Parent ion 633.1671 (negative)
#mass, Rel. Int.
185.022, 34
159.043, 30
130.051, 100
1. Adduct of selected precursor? [2M-H]-
2. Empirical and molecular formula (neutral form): C14H14F3NO4
3. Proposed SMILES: O=C(O)C1COCCN1C(=O)Cc1ccc(C(F)(F)F)cc1
4. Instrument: Bruker timsTOF Pro 2
5. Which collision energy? 60 eV
6. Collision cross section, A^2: 237.2
